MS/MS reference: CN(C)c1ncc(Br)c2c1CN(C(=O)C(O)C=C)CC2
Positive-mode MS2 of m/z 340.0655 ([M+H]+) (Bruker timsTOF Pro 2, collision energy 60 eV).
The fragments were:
S [over 30%]: [117.058 [C8H7N+] / 131.061 [C8H7N2+] / 145.076 [C9H9N2+] / 146.084 [C9H10N2+] / 176.119 [C10H14N3+] / 209.979 [C8H7BrN2+] / 210.987 [C8H8BrN2+] / 225.002 [C9H10BrN2+]]
Collision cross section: 167.8
